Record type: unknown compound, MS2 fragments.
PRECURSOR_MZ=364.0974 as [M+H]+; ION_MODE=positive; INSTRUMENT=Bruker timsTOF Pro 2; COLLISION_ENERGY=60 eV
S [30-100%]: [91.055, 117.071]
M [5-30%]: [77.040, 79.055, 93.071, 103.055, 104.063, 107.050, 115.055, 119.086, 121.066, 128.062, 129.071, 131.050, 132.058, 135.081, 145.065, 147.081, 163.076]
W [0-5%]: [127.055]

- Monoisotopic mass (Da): 363.0889
- Ion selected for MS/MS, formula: C16H18N3O5S+
- What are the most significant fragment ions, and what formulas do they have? 119.086 C9H11+; 117.071 C9H9+; 91.055 C7H7+
- Write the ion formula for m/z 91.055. C7H7+
- Informative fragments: 91.055 = benzyl/tropylium, 77.040 = phenyl
- Which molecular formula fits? C16H17N3O5S
- Substructure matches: carboxylic acid, sulfonamide, benzene ring, pyrimidine
- Structure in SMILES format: CC1(C)Cc2cc(S(=O)(=O)NCc3ncc(C(=O)O)cn3)ccc2O1
